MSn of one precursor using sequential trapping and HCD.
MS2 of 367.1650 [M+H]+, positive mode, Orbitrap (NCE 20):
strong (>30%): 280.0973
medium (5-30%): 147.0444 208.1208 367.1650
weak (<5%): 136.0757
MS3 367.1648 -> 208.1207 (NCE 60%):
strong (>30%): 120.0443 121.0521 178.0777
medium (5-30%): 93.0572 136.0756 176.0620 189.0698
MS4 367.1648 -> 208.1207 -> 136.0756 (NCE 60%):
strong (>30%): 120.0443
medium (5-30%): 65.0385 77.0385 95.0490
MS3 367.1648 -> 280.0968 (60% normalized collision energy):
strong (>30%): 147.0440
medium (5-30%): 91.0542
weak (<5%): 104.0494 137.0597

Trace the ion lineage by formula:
C21H23N2O4+ -(C10H7O2)-> C11H16N2O2+ -(C3H6NO)-> C8H10NO+
C21H23N2O4+ -(C4H9NO)-> C17H14NO3+
FORMULA: C21H22N2O4
SMILES: Cc1c(NC(=O)c2ccc3c(c2)CCO3)cccc1C(=O)N1CCOCC1
